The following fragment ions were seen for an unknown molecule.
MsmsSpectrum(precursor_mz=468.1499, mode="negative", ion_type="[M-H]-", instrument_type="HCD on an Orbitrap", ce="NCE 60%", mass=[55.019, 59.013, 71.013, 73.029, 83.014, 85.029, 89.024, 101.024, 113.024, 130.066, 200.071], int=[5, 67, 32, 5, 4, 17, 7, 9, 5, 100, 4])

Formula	C21H27NO11
Smiles	C1(OC2OC(CO)C(O)C(O)C2O)C(O)C(O)COC1n1cc(CC(=O)O)c2ccccc21
